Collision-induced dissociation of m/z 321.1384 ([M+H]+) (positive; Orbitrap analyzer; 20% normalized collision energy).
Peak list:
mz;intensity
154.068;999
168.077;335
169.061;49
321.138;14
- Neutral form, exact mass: 320.1307
- Formula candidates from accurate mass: C16H26Cl2O2 (+0.4 ppm), C15H20N4O2S (+1.3 ppm), C12H21FN4O3S (-2.2 ppm), C14H25ClN2O2S (-4.4 ppm); 22 CHNOPSFCl formulas within 5 ppm
- So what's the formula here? C15H20N4O2S
- Determine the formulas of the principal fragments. 168.077 C7H10N3O2+; 154.068 C8H12NS+
- Candidate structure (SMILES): Cc1nc(C(=O)NC(C)(C)c2nc(C)c(C)s2)c(=O)[nH]c1C
